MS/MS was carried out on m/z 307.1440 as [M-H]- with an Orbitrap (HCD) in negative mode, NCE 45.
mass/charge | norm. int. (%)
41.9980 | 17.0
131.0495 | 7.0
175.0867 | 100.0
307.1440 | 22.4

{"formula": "C19H20N2O2", "diagnostic_ions": "41.9980 = cyanate", "groups": "amide; lactam; benzene ring", "smiles": "O=C(CCc1ccccc1)Nc1cccc(N2CCCC2=O)c1", "name": "N-[3-(2-oxopyrrolidin-1-yl)phenyl]-3-phenylpropanamide"}
